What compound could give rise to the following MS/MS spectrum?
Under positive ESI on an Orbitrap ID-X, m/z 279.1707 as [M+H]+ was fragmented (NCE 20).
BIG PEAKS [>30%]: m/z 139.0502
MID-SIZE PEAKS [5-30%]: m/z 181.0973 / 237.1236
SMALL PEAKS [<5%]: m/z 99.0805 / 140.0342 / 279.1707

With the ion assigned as [M+H]+, the free molecule has mass 279.1707 - 1.0073 = 278.1634.
Note: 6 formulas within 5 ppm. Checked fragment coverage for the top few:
C15H22N2O3 +1.4 ppm, 100%
C13H24F2N2S +2.1 ppm, 7%
C10H23ClN6O +4.4 ppm, 15%
C13H27O4P -4.6 ppm, 3%
Best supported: C15H22N2O3, mass error +1.4 ppm, RDBE 6.
Product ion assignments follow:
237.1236 C12H17N2O3+, loss of propene (C3H6)
181.0973 C9H13N2O2+, loss of C6H10O
139.0502 C6H7N2O2+, loss of C9H16O
99.0805 C6H11O+, loss of C9H12N2O2
Annotation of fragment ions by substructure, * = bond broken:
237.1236 *Oc1cccc(C(=O)NC2(C)CCOCC2)n1
181.0973 *NC(=O)c1cccc(OC(C)C)n1
139.0502 *NC(=O)c1cccc(O*)n1
99.0805 *C1(C)CCOCC1
We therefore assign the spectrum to CC(C)Oc1cccc(C(=O)NC2(C)CCOCC2)n1, a compound of formula C15H22N2O3.
